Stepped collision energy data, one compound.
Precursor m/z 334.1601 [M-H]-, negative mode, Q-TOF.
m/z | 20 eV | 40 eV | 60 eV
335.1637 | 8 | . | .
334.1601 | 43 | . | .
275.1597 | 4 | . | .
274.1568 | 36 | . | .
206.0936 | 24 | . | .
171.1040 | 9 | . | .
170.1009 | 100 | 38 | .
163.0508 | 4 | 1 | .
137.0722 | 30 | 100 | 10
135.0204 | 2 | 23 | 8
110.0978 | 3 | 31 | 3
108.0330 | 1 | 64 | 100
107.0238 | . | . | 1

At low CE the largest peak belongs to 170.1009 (C9H16NS-); by high CE, 108.0330 (C5H4N2O-) is largest.
formula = C17H25N3O2S
smiles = CCn1cc(NC(=O)N2CCSC3(CCCCC3)C2)ccc1=O
